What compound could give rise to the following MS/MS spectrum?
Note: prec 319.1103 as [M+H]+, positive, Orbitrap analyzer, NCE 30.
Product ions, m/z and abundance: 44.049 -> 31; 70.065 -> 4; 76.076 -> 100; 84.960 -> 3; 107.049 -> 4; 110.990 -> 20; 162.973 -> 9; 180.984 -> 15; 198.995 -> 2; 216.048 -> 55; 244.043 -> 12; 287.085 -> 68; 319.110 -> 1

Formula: C16H18N2O3S
Smiles: C(C(=O)NCCOC)c1ccc(NC(=O)c2ccsc2)cc1
